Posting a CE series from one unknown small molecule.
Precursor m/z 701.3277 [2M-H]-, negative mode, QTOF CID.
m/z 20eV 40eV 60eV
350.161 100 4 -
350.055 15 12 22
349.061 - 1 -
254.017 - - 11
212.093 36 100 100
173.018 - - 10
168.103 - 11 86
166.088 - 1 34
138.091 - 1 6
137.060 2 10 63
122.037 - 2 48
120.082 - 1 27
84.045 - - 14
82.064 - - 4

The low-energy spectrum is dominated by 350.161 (C18H24NO6-), the high-energy spectrum by 212.093 (C10H14NO4-).
- Annotated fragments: 350.161 C18H24NO6-; 212.093 C10H14NO4-; 168.103 C9H14NO2-; 166.088 C9H12NO2-; 137.060 C8H9O2-; 122.037 C7H6O2-; 120.082 C8H10N-; 84.045 C4H6NO-
- MolecularFormula: C18H25NO6
- Compound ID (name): 2-[3-(2-methoxy-4-methylphenoxy)-N-(oxan-4-yl)propanamido]acetic acid
- Predicted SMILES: COc1cc(C)ccc1OCCC(=O)N(CC(=O)O)C1CCOCC1
